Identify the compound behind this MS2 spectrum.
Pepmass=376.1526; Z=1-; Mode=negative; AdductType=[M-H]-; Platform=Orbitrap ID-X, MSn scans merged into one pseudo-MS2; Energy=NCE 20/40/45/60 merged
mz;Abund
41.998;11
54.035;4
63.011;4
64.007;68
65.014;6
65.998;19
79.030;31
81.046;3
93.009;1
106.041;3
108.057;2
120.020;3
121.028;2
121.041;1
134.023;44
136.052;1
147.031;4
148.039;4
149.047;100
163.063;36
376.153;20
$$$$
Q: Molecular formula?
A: C19H19N7O2
Q: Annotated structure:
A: Cc1cc(NC(=O)Cn2cnc3c(cnn3C)c2=O)n(Cc2ccccc2)n1
